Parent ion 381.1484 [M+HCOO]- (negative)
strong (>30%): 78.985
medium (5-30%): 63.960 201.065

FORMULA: C17H24N2O3S
PRECURSOR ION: C18H25N2O5S-
FRAGMENTS: 78.985 CH3O2S-
SMILES: CS(=O)(=O)C1CCN(C(=O)NCC2CC(c3ccccc3)C2)C1
INSTRUMENT: Bruker timsTOF Pro 2
COLLISION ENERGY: 60 eV
CCS: 203.7
